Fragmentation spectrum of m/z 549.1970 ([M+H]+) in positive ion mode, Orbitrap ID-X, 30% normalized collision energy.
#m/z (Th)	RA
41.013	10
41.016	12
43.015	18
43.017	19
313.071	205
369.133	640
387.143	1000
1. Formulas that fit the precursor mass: C18H34FN4O12P (+0.4 ppm), C27H32O12 (+0.6 ppm), C39H29ClO (-1.8 ppm); 282 CHNOPSFCl formulas within 5 ppm
2. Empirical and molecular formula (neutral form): C27H32O12
3. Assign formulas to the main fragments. 387.143 C21H23O7+; 369.133 C21H21O6+; 313.071 C17H13O6+
4. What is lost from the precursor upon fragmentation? C6H10O5 (an anhydrohexose) to 387.143; C6H12O6 (a hexose) to 369.133
5. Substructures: phenol, alcohol, methoxy, glycoside, benzene ring
6. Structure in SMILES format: COc1ccc(-c2oc3c(CCC(C)(C)O)c(OC4OC(CO)C(O)C(O)C4O)cc(O)c3c(=O)c2O)cc1
7. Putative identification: Maohuoside A
